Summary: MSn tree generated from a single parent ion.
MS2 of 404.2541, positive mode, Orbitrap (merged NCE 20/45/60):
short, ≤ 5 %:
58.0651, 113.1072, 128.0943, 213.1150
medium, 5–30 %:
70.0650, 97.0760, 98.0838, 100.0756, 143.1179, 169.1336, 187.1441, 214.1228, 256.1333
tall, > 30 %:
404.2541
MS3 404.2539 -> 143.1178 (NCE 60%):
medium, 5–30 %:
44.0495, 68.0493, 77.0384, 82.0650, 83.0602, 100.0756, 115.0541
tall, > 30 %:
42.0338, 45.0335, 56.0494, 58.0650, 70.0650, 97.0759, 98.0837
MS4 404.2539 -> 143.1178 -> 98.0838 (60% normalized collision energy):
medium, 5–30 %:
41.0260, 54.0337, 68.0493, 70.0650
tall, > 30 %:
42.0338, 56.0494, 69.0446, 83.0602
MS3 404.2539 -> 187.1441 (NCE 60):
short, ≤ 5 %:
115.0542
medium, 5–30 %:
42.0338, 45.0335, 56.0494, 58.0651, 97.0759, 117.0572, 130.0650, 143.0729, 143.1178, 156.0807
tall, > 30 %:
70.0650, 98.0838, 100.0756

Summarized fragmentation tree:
C22H34N3O4+ -(C15H19NO3)-> C7H15N2O+ -(C2H5O)-> C5H10N2+
C22H34N3O4+ -(C13H15NO2)-> C9H19N2O2+
ADDUCT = [M+H]+
FORMULA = C22H33N3O4
SMILES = C1CN(CCO)CCN1CC(O)COc1ccc2c(c1)c(C(C)=O)c(C)n2CC
